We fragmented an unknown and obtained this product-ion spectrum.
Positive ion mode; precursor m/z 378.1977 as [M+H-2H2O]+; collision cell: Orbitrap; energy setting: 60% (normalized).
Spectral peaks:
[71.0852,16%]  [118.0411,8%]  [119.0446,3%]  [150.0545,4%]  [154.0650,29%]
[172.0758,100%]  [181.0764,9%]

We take [M+H-2H2O]+, so the intact neutral weighs 378.1977 + 35.0139 = 413.2116 Da.
Elemental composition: C21H28BN3O5, -1.6 ppm, RDBE 10.
Annotated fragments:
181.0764 C12H9N2+, loss of C9H16BNO3
154.0650 C11H8N+, loss of C10H17BN2O3
71.0852 C5H11+, loss of C16H14BN3O3
Is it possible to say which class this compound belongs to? Carboxylic acids and derivatives / Amino acids, peptides, and analogues
The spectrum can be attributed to Delanzomib, C21H28BN3O5, CC(C)CC(NC(=O)C(NC(=O)c1cccc(-c2ccccc2)n1)C(C)O)B(O)O.
